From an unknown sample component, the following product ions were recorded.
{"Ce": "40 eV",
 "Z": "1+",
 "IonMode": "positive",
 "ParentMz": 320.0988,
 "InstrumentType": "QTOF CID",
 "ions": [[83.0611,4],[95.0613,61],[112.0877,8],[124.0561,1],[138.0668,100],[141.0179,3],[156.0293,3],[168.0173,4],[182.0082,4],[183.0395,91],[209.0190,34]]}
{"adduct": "[M+H]+", "formula": "C14H14FN5OS", "smiles": "Cc1cc2sc(NC(=O)NCc3ccnn3C)nc2cc1F", "name": "3-(5-fluoro-6-methyl-1,3-benzothiazol-2-yl)-1-[(1-methyl-1H-pyrazol-5-yl)methyl]urea"}
